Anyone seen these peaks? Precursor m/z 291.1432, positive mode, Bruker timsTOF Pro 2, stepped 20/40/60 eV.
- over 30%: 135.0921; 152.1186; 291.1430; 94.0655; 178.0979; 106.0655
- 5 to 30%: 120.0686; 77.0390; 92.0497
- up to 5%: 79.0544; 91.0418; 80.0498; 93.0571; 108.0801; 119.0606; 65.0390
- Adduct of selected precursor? [M+H]+
- Which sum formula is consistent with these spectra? C12H17F3N4O
- Which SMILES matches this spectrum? CN(C)c1cccc(CNC(=O)NCCC(F)(F)F)n1
